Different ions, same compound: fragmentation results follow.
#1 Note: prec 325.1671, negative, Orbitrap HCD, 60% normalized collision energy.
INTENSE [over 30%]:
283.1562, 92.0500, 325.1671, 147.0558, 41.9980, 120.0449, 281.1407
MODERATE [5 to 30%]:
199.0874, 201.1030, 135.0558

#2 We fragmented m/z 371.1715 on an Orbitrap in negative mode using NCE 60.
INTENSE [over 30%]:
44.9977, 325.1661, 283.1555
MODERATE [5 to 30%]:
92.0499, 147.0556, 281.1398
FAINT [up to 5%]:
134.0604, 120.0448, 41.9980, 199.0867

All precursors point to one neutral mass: 326.1744 from 325.1671 as [M-H]-, 326.1733 from 371.1715 as [M+HCOO]-.
{"formula": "C18H22N4O2", "fragments": "from the [M+HCOO]- precursor, 325.1661 C18H21N4O2-; 283.1555 C16H19N4O-; 281.1398 C16H17N4O-; 147.0556 C8H7N2O-; 92.0499 C6H6N-", "smiles": "CC(=O)Nc1ccc(C(=O)N2CCCC(c3cnn(C)c3)C2)cc1"}
